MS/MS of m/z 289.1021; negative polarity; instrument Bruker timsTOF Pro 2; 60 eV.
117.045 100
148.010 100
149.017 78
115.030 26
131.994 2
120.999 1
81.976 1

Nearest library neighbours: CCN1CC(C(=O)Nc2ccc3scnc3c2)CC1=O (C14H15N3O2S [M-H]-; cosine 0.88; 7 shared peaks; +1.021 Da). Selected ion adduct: [M-H]-. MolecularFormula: C15H18N2O2S. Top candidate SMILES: O=C(CC1(O)CCCCC1)Nc1ccc2sncc2c1.
